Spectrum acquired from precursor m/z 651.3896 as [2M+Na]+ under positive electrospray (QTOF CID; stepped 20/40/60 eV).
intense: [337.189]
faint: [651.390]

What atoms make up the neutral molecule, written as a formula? C19H26N2O2. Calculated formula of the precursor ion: C38H52N4NaO4+.
